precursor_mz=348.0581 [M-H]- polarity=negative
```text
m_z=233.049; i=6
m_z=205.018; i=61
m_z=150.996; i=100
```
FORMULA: C16H16ClN3O2S
NAME: N-[4-(carbamoylmethyl)-1,3-thiazol-2-yl]-1-(4-chlorophenyl)cyclobutane-1-carboxamide
SMILES: c1(CC(N)=O)csc(NC(=O)C2(c3ccc(Cl)cc3)CCC2)n1
INSTRUMENT: Bruker timsTOF Pro 2
COLLISION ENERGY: 60 eV
CCS: 186.0
